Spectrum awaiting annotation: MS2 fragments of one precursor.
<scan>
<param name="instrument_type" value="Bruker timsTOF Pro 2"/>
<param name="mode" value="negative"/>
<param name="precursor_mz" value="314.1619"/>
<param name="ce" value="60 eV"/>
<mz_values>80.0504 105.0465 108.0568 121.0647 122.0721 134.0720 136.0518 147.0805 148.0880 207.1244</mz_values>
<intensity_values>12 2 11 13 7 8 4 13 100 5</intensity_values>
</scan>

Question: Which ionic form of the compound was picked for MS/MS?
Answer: [M-H]-
Question: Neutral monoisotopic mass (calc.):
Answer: 315.1695
Question: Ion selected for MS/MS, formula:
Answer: C16H20N5O2-
Question: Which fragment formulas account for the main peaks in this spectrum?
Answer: 148.0880 C8H10N3-; 134.0720 C7H8N3-; 122.0721 C6H8N3-; 108.0568 C5H6N3-; 80.0504 C5H6N-
Question: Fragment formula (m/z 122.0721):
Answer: C6H8N3-
Question: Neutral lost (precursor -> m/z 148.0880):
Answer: C8H10N2O2
Question: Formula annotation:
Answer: C16H21N5O2
Question: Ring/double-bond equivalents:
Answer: 9
Question: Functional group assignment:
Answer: amide
Question: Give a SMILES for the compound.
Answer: Cc1cc[nH]c1C(=O)NCC1CCC(c2nc(C3CC3)n[nH]2)O1
